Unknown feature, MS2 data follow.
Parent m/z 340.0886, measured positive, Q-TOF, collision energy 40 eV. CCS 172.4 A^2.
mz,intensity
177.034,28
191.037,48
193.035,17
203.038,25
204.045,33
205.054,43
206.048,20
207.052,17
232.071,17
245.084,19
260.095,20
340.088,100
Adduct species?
[M+H]+
Chemical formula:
C15H18ClN3O2S
Structure, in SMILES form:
CS(=O)(=O)NC1CCCN(c2ccnc3cc(Cl)ccc23)C1
